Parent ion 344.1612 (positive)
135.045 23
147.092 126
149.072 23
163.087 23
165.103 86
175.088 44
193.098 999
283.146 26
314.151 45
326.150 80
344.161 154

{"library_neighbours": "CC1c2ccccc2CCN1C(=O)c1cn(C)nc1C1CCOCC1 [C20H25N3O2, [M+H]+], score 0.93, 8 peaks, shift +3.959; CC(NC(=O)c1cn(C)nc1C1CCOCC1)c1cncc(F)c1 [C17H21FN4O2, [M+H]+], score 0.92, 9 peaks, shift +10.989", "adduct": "[M+H]+", "neutral_mass": "343.1532", "formula": "C18H21N3O4", "smiles": "Cn1cc(C(=O)NCc2ccc(C(=O)O)cc2)c(C2CCOCC2)n1", "name": "4-({[1-methyl-3-(oxan-4-yl)-1H-pyrazol-4-yl]formamido}methyl)benzoic acid", "instrument": "Bruker timsTOF Pro 2", "collision_energy": "20 eV", "ccs": "187.7"}
